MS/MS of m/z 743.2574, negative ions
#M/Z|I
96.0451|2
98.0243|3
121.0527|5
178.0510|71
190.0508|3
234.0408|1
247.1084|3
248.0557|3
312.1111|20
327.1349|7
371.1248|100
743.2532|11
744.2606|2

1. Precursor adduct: [2M-H]-
2. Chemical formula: C19H20N2O6
3. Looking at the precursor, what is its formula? C38H39N4O12-
4. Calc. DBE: 11
5. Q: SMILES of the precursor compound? COc1ccc(C)cc1N1CC(C(=O)NCc2ccc(C(=O)O)o2)CC1=O
6. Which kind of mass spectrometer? Bruker timsTOF Pro 2
7. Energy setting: 20/40/60 eV combined
8. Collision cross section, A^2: 265.0
